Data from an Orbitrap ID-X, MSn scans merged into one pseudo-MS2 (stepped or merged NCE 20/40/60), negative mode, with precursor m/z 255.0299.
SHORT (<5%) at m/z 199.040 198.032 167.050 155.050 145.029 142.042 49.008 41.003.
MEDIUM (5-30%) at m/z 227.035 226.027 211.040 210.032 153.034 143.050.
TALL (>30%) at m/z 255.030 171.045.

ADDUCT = [M-H]-
FORMULA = C14H8O5
SMILES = O=C1c2ccccc2C(=O)c2c1cc(O)c(O)c2O
NAME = Anthragallol
